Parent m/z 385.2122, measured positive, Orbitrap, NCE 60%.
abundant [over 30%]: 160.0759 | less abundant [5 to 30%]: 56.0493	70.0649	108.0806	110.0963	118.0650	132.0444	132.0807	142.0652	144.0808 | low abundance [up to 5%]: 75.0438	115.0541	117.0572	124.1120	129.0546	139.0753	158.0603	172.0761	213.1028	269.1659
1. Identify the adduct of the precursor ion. [M+H]+
2. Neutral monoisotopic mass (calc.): 384.2049
3. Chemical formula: C22H28N2O4
4. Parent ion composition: C22H29N2O4+
5. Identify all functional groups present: ester; lactam; methoxy; tertiary amine; benzene ring; piperidine; pyrrolidine
6. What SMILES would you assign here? CCC1CN2CCC3(C(=O)Nc4ccccc43)C2CC1C(=COC)C(=O)OC
7. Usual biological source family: Rubiaceae
